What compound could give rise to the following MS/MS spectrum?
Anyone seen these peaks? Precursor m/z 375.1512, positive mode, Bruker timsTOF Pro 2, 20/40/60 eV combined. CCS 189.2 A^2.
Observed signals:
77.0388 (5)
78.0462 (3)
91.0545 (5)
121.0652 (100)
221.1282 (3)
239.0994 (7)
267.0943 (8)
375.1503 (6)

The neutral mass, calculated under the [M+H]+ assumption, is 375.1512 - 1.0073 = 374.1439 Da.
formula_candidates=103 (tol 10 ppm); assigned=C20H20F2N2O3; error=-0.7 ppm; rdbe=11
So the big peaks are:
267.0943 C13H13F2N2O2+, loss of C7H8O
239.0994 C12H13F2N2O+, loss of C8H8O2
221.1282 C12H17N2O2+, loss of C8H4F2O
121.0652 C8H9O+, loss of C12H12F2N2O2; methoxybenzyl
91.0545 C7H7+, loss of C13H14F2N2O3; benzyl/tropylium
77.0388 C6H5+, loss of C14H16F2N2O3; phenyl
Substructure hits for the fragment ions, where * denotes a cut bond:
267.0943 *CN1CCC(NC(=O)Cc2cc(F)ccc2F)C1=O
221.1282 *NC1CCN(Cc2ccc(OC)cc2)C1=O
121.0652 *Cc1ccc(OC)cc1
91.0545 *Cc1ccc(*)cc1
The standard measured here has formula C20H20F2N2O3 and structure C(=O)(Cc1cc(F)ccc1F)NC1CCN(Cc2ccc(OC)cc2)C1=O.
